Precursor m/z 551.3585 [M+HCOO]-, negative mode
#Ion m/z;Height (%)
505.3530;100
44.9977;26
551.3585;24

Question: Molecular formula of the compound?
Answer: C30H50O6
Question: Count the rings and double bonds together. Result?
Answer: 6
Question: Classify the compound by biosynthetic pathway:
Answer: Terpenoids > Triterpenoids
Question: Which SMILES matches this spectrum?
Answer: CC1(C)CC2C3=CCC4C5(C)CCC(O)C(C)(CO)C5CCC4(C)C3(C)CC(O)C2(CO)C(O)C1O
Question: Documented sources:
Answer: Gymnema sylvestre, Camellia sasanqua, Camellia oleifera, among others
Question: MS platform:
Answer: Orbitrap ID-X
Question: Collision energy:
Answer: NCE 20%
